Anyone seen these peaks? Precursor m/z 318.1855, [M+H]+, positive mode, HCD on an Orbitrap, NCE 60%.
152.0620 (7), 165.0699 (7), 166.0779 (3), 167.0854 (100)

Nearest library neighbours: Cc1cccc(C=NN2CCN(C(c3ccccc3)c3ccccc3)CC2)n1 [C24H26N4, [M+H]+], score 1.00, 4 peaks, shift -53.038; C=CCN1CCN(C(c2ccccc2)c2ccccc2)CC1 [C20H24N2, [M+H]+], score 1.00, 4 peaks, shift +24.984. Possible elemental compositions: C22H23NO (+0.8 ppm), C12H21F2N7O (+2.1 ppm), C10H26F2N5O2P (-3.1 ppm), C11H26ClF2N5O (-3.7 ppm); 11 CHNOPSFCl formulas within 5 ppm. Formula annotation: C22H23NO. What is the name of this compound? 2-[([1,1'-biphenyl]-4-ylmethyl)amino]-1-phenyl-1-propanol. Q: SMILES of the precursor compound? CC(NCc1ccc(-c2ccccc2)cc1)C(O)c1ccccc1.
